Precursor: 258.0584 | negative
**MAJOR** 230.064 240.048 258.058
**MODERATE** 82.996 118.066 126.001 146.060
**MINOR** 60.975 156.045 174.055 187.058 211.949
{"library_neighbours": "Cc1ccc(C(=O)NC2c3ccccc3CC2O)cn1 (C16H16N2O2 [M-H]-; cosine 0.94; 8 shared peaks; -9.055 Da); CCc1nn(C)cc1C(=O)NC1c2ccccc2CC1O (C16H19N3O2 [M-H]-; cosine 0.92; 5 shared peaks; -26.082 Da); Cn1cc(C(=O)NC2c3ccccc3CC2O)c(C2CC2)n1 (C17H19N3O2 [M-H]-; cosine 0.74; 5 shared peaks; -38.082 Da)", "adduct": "[M-H]-", "neutral_mass": "259.0667", "candidate_formulas": "C8H16Cl2FN3O (+0.9 ppm), C14H13NO2S (-3.9 ppm), C8H12F3NO5 (-4.2 ppm); 13 CHNOPSFCl formulas within 5 ppm", "formula": "C14H13NO2S", "smiles": "O=C(NC1c2ccccc2CC1O)c1ccsc1", "instrument": "Orbitrap ID-X", "collision_energy": "NCE 20%"}
